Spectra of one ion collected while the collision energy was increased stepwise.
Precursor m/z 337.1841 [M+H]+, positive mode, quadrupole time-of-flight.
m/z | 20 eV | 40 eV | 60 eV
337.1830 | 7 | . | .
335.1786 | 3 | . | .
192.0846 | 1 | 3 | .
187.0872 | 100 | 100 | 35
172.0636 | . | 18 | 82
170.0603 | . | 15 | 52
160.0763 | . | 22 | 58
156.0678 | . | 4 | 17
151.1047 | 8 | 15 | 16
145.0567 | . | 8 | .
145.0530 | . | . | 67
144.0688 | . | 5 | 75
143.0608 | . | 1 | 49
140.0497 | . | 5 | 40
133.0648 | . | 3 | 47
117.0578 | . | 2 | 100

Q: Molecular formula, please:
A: C17H22F2N4O
Q: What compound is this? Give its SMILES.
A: COc1ccc(-c2n[nH]cc2CN2CCN(CC(F)F)CC2)cc1
